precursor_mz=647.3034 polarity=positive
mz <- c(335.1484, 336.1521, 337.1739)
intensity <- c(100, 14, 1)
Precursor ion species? [2M+Na]+. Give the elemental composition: C17H20N4O2. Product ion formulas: 335.1484 C17H20N4NaO2+. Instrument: Bruker timsTOF Pro 2. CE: 40 eV. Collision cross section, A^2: 244.2.
